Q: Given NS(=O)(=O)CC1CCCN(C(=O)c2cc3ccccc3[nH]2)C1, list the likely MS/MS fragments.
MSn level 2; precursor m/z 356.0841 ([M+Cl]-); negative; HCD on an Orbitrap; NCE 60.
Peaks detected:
m/z	norm. int.	annotation
79.9806	100	H2NO2S-
61.9700	39	NOS-
63.9619	23	O2S-
116.0500	10	C8H6N-
64.9697	9	HO2S-
78.9728	8	HNO2S-
159.0556	3
177.0695	2
